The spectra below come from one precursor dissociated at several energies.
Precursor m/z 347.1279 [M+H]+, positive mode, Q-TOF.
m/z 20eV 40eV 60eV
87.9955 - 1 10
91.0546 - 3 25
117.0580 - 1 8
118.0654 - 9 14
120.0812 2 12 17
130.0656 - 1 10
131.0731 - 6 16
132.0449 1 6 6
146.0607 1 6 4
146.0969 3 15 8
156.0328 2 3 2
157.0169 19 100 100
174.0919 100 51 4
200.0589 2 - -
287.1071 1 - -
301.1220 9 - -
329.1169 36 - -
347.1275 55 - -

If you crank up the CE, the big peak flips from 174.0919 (C11H12NO+) to 157.0169 (C6H6ClN2O+).
- Which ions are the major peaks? 329.1169 C17H18ClN4O+; 174.0919 C11H12NO+; 157.0169 C6H6ClN2O+; 146.0969 C10H12N+; 131.0731 C9H9N+; 130.0656 C9H8N+; 120.0812 C8H10N+; 118.0654 C8H8N+
- What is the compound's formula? C17H19ClN4O2
- Best-matching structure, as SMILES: Cc1ccc(N2CCC(NC(=O)c3nn(C)c(C)c3Cl)C2=O)cc1
